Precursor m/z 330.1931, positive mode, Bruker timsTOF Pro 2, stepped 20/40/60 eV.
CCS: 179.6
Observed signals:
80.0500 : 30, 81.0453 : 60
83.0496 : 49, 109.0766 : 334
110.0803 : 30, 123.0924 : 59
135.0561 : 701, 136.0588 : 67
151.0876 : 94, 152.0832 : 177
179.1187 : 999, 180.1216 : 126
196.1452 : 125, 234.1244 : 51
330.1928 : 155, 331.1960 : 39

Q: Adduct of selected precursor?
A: [M+H]+
Q: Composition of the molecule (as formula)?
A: C17H23N5O2
Q: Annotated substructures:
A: urea, pyridine, pyrazole
Q: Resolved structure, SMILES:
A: CCn1cc(C2OCCCC2NC(=O)Nc2ccc(C)nc2)cn1
